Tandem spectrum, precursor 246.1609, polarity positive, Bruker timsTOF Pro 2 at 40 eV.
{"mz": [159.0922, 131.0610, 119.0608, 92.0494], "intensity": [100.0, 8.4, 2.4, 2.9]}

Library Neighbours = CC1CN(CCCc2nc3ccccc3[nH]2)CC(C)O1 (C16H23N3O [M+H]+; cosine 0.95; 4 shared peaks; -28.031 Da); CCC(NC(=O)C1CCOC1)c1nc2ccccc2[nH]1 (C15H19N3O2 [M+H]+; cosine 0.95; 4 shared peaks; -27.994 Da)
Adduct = [M+H]+
Formula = C14H19N3O
Precursor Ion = C14H20N3O+
Fragments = 159.0922 C10H11N2+; 131.0610 C8H7N2+
Smiles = CC(C)C(=O)NCCCc1nc2ccccc2[nH]1
